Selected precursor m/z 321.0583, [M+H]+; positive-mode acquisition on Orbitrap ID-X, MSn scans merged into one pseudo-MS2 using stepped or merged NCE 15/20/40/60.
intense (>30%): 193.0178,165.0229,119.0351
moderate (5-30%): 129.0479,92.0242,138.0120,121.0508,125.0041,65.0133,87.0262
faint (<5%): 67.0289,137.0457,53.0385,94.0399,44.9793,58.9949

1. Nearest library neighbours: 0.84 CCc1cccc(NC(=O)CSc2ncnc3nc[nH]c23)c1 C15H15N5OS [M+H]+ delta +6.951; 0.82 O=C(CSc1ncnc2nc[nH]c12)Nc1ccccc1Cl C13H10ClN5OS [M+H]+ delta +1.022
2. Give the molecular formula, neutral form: C12H12N6OS2
3. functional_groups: amide; thioether; imidazole; thiazole; pyrimidine
4. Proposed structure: Cc1nc(NC(=O)CSc2ncnc3nc[nH]c23)sc1C
5. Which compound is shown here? N-(4,5-dimethyl-1,3-thiazol-2-yl)-2-(7H-purin-6-ylsulfanyl)acetamide
